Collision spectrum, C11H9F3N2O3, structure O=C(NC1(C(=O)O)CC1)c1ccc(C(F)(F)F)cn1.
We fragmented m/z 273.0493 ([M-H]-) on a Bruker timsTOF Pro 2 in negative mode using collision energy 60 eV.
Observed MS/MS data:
{68.996, 22%; 76.019, 48%; 78.998, 12%; 86.004, 69%; 90.036, 4%; 91.030, 3%; 99.005, 6%; 106.010, 100%; 114.035, 11%; 119.036, 3%; 126.016, 55%; 134.040, 4%; 140.038, 4%; 141.045, 6%; 142.029, 3%; 146.022, 8%}
CCS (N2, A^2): 160.9
